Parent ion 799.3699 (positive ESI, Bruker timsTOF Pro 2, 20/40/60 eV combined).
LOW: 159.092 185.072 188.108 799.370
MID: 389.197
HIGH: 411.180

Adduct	[2M+Na]+
Formula	C23H24N4O2
Precursor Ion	C46H48N8NaO4+
Rdbe	14
Smiles	Cc1nn(-c2ccccc2)cc1C(=O)NCc1ccccc1CN1CCCC1=O
